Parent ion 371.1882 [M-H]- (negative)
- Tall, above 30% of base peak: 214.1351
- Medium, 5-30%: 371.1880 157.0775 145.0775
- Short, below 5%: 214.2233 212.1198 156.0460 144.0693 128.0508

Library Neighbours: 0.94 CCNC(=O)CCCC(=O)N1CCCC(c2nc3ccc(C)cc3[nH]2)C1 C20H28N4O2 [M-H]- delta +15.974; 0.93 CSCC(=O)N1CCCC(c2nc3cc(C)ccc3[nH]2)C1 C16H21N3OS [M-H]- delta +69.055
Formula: C23H24N4O
Fragments: 214.1351 C13H16N3-; 157.0775 C10H9N2-; 145.0775 C9H9N2-; 144.0693 C9H8N2-
Smiles: Cc1ccc2[nH]c(C3CCCN(C(=O)Cc4c[nH]c5ccccc45)C3)nc2c1
Name: 2-(1H-indol-3-yl)-1-[3-(5-methyl-1H-1,3-benzodiazol-2-yl)piperidin-1-yl]ethan-1-one
Instrument: Bruker timsTOF Pro 2
Collision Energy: 20/40/60 eV combined
Ccs: 190.5
